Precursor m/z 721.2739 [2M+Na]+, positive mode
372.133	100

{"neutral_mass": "349.1426", "formula": "C20H19N3O3", "fragments": "372.133 C20H19N3NaO3+", "instrument": "Bruker timsTOF Pro 2", "collision_energy": "40 eV", "ccs": "256.8"}
